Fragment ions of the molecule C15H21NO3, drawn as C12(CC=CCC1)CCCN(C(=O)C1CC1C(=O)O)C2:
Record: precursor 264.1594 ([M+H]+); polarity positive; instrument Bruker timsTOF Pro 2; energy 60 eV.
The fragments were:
77.039: 100 C6H5+;
91.055: 92 C7H7+;
79.055: 55 C6H7+;
93.070: 34 C7H9+;
81.071: 34 C6H9+;
105.070: 12 C8H9+;
124.039: 11 C6H6NO2+;
96.081: 11 C6H10N+;
94.029: 10 C5H4NO+;
67.055: 8 C5H7+;
122.097: 7 C8H12N+;
95.013: 7 C5H3O2+
